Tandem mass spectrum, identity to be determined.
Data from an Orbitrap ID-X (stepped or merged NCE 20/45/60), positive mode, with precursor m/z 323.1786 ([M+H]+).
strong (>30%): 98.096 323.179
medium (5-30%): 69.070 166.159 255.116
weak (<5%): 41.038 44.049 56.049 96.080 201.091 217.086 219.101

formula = C17H26N2O2S
smiles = O=S(=O)(NCC1CCN(C2CCCC2)CC1)c1ccccc1
